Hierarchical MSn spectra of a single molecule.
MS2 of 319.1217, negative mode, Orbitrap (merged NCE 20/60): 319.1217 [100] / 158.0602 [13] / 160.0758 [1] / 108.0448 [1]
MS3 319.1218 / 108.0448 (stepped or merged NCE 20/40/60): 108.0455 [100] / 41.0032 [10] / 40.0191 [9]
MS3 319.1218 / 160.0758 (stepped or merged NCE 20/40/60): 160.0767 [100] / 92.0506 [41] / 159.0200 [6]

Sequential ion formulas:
C17H20ClN2O2-, minus C7H10ClNO gives C10H10NO-
adduct: [M-H]-
formula: C17H21ClN2O2
name: 2-chloro-N-cyclohexyl-5-[(cyclopropylcarbonyl)amino]benzamide
smiles: C1(C(=O)Nc2ccc(Cl)c(C(=O)NC3CCCCC3)c2)CC1
